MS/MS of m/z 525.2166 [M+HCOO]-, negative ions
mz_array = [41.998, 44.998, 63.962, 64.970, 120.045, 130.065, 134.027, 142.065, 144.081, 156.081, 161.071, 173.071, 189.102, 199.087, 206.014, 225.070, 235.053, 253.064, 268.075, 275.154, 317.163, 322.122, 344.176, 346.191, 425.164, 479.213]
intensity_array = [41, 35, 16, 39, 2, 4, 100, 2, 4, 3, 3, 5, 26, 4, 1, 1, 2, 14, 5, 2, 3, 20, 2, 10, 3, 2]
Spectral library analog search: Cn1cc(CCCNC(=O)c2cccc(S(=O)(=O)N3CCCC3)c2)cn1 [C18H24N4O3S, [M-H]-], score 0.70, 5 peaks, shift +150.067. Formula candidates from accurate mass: C17H36Cl2F2N6O3 (-2.1 ppm), C26H32N4O3S (-2.3 ppm), C27H38Cl2O3 (-2.9 ppm); 115 CHNOPSFCl formulas within 5 ppm. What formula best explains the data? C26H32N4O3S. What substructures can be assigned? amide, aniline nitrogen, sulfonamide, benzene ring, indole, pyrrolidine. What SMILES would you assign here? Cc1ccc2[nH]cc(CCNC(=O)c3ccc(N4CCCC4)c(S(=O)(=O)N4CCCC4)c3)c2c1. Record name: N-[2-(5-METHYL-1H-INDOL-3-YL)ETHYL]-4-(PYRROLIDIN-1-YL)-3-(PYRROLIDINE-1-SULFONYL)BENZAMIDE. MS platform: Orbitrap ID-X. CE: NCE 60%.
